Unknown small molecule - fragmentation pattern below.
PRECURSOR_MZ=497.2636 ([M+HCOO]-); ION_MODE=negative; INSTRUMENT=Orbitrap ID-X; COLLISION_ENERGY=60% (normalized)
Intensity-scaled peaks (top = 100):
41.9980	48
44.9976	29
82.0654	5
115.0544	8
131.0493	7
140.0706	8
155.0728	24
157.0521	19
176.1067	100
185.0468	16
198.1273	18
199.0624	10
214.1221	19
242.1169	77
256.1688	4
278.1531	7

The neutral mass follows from [M+HCOO]- as 497.2636 - 44.9982 = 452.2654 Da.
formula_candidates=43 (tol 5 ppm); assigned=C27H36N2O4; error=-4.7 ppm; rdbe=11
Identify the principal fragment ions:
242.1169 C15H16NO2-, loss of C13H21NO4
214.1221 C14H16NO-, loss of C14H21NO5
198.1273 C14H16N-, loss of C14H21NO6
176.1067 C11H14NO-, loss of C17H23NO5
140.0706 C7H10NO2-, loss of C21H27NO4
44.9976 CHO2-, loss of C27H36N2O4
41.9980 CNO-, loss of C27H37NO5; cyanate
Pretty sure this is O=C(NC(Cc1ccccc1)C(=O)NC(CC(C)C)C(=O)OC)c1ccc(C(C)(C)C)cc1 - formula checks out as C27H36N2O4.
